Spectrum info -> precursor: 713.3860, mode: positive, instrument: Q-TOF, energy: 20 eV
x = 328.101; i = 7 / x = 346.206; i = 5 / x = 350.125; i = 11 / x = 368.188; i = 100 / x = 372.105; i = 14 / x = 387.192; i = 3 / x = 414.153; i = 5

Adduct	[2M+Na]+
Formula	C17H31NO4S
